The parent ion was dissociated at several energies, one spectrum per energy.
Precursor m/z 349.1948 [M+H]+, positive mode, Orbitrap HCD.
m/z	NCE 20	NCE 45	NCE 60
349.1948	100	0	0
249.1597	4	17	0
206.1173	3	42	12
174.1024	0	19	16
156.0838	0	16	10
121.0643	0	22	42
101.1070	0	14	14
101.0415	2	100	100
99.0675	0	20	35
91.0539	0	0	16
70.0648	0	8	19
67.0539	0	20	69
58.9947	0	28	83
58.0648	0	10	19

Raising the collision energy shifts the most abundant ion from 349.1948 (C19H29N2O2S+) to 101.0415 (C5H9S+).
Determine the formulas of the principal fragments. 249.1597 C14H21N2O2+, 206.1173 C12H16NO2+, 156.0838 C8H14NS+, 121.0643 C8H9O+, 101.1070 C5H13N2+, 101.0415 C5H9S+, 99.0675 C5H9NO+, 91.0539 C7H7+. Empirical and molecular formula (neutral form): C19H28N2O2S. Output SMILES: C1CCN(C2CCSCC2)CCN1C(=O)COc1ccccc1C.
